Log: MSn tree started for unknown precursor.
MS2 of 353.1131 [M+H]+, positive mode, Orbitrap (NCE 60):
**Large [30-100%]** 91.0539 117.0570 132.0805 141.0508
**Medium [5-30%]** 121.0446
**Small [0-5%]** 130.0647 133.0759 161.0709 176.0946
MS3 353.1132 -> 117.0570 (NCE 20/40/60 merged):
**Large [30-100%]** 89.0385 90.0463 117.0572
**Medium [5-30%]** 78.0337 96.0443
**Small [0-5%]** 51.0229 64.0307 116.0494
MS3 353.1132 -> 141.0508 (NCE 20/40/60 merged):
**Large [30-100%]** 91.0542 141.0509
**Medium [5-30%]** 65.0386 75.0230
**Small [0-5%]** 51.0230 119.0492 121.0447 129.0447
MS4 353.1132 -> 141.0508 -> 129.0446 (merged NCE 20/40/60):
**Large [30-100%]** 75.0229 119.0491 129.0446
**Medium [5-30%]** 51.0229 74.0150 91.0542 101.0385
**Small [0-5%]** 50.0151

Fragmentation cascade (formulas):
C17H19F2N2O2S+ -(C9H12F2NO2S)-> C8H7N+
C17H19F2N2O2S+ -(C9H12N2O2S)-> C8H7F2+
{"formula": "C17H18F2N2O2S", "smiles": "O=S(=O)(Cc1ccc(C(F)F)cc1)NCC1(c2ccccn2)CC1", "name": "1-[4-(difluoromethyl)phenyl]-N-{[1-(pyridin-2-yl)cyclopropyl]methyl}methanesulfonamide"}
